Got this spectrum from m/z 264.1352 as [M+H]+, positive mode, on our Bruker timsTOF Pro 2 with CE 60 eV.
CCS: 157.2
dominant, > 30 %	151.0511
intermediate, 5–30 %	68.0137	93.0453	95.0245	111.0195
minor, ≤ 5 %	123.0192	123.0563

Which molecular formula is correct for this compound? C13H17N3O3. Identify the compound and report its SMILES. O=C(c1cc2n(n1)CCCO2)N1CCOCC12CC2.
